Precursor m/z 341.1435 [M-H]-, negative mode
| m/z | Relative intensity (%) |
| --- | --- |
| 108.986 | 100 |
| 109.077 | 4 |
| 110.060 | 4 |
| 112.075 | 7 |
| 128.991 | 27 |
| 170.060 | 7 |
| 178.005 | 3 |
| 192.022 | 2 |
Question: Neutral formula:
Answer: C17H24ClFN2O2
Question: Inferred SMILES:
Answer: CC(C)C(NC(=O)N1CCCC(CO)C1)c1ccc(Cl)cc1F
Question: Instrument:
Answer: Bruker timsTOF Pro 2
Question: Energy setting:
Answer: 60 eV
Question: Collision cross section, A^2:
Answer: 180.0
